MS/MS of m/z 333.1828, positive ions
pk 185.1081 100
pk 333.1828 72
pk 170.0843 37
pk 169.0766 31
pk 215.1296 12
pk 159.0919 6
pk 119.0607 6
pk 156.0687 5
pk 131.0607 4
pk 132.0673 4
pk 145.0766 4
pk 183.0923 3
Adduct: [M+H]+
Candidate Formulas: C16H29FN2S2 (-0.3 ppm), C19H20N6 (+1.7 ppm), C11H24N8O2S (+3.7 ppm), C15H26ClFN4O (-7.2 ppm), C17H30Cl2N2 (-9.3 ppm); 36 CHNOPSFCl formulas within 10 ppm
Formula: C19H20N6
Fragments: 185.1081 C12H13N2+, 170.0843 C11H10N2+, 169.0766 C11H9N2+
Smiles: Cc1nnc(N2CCCC(c3nc4ccccc4[nH]3)C2)c(C#N)c1C
Instrument: Bruker timsTOF Pro 2
Collision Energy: 20/40/60 eV combined
Ccs: 181.1
